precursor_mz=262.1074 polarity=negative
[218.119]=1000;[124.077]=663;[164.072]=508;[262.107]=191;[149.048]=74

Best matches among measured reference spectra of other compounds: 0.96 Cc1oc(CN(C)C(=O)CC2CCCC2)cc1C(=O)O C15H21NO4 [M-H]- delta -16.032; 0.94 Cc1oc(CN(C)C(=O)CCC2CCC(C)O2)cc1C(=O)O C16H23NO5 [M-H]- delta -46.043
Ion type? [M-H]-
Monoisotopic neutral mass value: 263.1158
Candidate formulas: C5H16F3N7S (+2.6 ppm), C12H19F2NOS (-3.3 ppm), C14H17NO4 (-4.1 ppm); 17 CHNOPSFCl formulas within 10 ppm
Formula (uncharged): C14H17NO4
Assign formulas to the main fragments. 218.119 C13H16NO2-, 164.072 C9H10NO2-, 149.048 C8H7NO2-, 124.077 C7H10NO-
Compound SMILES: Cc1oc(CN(C)C(=O)C2CC=CC2)cc1C(=O)O
MS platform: Bruker timsTOF Pro 2
Which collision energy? 20 eV
CCS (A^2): 182.4
